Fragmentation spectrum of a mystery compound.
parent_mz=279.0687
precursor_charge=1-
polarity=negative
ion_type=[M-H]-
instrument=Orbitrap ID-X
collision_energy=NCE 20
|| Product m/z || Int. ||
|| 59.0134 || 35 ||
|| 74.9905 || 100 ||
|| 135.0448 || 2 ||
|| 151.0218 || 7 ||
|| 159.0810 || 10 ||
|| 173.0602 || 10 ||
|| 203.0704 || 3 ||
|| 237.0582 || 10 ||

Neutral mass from [M-H]-: 279.0687 + 1.0073 = 280.0760 Da.
19 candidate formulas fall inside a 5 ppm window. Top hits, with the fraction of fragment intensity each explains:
C8H17N4O3PS +0.3 ppm, 98%
C7H13FN6O3S +2.1 ppm, 100%
C14H16O4S -3.4 ppm, 100%
Fragment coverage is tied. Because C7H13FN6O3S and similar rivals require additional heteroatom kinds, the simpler C14H16O4S is chosen (-3.4 ppm; RDBE 7).
Peak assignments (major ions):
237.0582 C12H13O3S-, loss of C2H2O
173.0602 C11H9O2-, loss of C3H6O2S
159.0810 C11H11O-, loss of C3H4O3S
74.9905 C2H3OS-, loss of C12H12O3
59.0134 C2H3O2-, loss of C12H12O2S; acetate or sugar cross-ring ion
Structural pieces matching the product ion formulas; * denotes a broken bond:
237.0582 *SCC(CC(=O)c1ccc(C)cc1)C(=O)O
173.0602 *C(=O)C(*)CC(=O)c1ccc(C)cc1
159.0810 *CC(*)CC(=O)c1ccc(C)cc1
74.9905 *SC(C)=O
Spectrum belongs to Esonarimod (C14H16O4S); structure given as S(CC(CC(=O)c1ccc(C)cc1)C(=O)O)C(C)=O.
